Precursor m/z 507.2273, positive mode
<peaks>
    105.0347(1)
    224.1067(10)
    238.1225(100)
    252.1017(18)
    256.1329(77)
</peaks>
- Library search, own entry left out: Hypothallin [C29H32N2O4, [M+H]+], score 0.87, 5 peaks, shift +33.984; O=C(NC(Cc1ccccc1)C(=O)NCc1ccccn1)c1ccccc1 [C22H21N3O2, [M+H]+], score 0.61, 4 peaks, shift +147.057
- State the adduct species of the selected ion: [M+H]+
- Formulas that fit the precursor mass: C32H30N2O4 (-1.1 ppm), C18H32F5N6O3P (+1.3 ppm), C28H26N8O2 (+4.3 ppm), C20H36ClFN8S2 (+4.6 ppm); 155 CHNOPSFCl formulas within 5 ppm
- Neutral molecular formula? C32H30N2O4
- Elucidated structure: O=C(NC(COC(=O)C(Cc1ccccc1)NC(=O)c1ccccc1)Cc1ccccc1)c1ccccc1
- What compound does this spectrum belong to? Asperphenamate
- Organisms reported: Penicillium spathulatum, Begonia nantoensis, Penicillium megasporum, Penicillium brevicompactum and 1 more
- Instrument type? Orbitrap ID-X
- Which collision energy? 15% (normalized)
